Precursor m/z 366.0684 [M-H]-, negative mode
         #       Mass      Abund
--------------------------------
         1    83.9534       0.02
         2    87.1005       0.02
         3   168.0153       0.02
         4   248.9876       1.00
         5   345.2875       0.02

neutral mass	367.0757
candidate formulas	C22H10FN3O2 (-0.1 ppm), C16H18ClN3O3S (-0.2 ppm), C15H18N3O4PS (+0.3 ppm), C12H18ClN3O8 (-7.0 ppm), C12H19ClF4NO3P (+8.1 ppm); 134 CHNOPSFCl formulas within 10 ppm
formula	C16H18ClN3O3S
rdbe	9
smiles	O=C(NCc1cnc(-c2ccc(Cl)cc2)s1)N1CC(O)CC1CO
name	(2S,4S)-N-{[2-(4-chlorophenyl)-1,3-thiazol-5-yl]methyl}-4-hydroxy-2-(hydroxymethyl)pyrrolidine-1-carboxamide
instrument	Bruker timsTOF Pro 2
collision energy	20 eV
ccs	212.9
